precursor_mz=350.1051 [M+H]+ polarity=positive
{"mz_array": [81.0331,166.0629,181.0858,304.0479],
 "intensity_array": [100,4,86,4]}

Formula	C17H19NO5S
Smiles	COc1cc(C2SCC(=O)N2Cc2ccco2)cc(OC)c1OC
Instrument	Orbitrap ID-X
Collision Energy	NCE 20%
